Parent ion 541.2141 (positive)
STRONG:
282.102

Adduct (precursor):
[2M+Na]+
Molecule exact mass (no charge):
259.1121
Deduce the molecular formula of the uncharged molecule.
C14H14FN3O
Instrument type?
Bruker timsTOF Pro 2
Which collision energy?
20 eV
CCS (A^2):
240.5
